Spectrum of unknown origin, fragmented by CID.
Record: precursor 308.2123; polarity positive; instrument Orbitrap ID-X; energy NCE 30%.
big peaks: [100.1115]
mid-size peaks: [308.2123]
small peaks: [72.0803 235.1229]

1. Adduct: [M+H]+
2. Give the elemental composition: C20H25N3
3. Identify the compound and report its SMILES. CCN(CC)CCn1c(Cc2ccccc2)nc2ccccc21
4. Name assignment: RL4C6UA9R2
